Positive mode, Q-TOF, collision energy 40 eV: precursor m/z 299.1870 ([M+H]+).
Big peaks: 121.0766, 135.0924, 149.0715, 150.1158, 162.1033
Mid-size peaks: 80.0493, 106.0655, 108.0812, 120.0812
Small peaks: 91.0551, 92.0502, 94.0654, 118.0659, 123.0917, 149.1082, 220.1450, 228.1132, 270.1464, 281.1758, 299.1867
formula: C17H22N4O
smiles: CCC(c1ccncc1)N(C)C(=O)c1cc2n(n1)CCCC2
